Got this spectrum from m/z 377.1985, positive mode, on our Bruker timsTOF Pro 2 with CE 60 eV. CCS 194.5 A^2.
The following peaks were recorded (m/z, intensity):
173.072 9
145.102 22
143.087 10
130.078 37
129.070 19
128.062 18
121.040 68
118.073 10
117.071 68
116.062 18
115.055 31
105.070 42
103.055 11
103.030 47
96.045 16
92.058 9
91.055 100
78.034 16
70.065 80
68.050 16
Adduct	[M+H]+
Neutral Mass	376.1899
Precursor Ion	C22H25N4O2+
Fragments	130.078 C10H10+, 121.040 C6H5N2O+, 117.071 C9H9+, 115.055 C9H7+, 105.070 C8H9+, 103.030 C6H3N2+, 91.055 C7H7+, 70.065 C4H8N+
Diagnostic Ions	91.055 = benzyl/tropylium; 70.065 = pyrrolinium (proline/pyrrolidine immonium)
Formula	C22H24N4O2
Rdbe	13
Groups	nitrile, urea, benzene ring, pyridine, pyrrolidine
Name	N-[(1-benzylcyclopropyl)methyl]-3-[(5-cyanopyridin-2-yl)oxy]pyrrolidine-1-carboxamide
Smiles	N#Cc1ccc(OC2CCN(C(=O)NCC3(Cc4ccccc4)CC3)C2)nc1
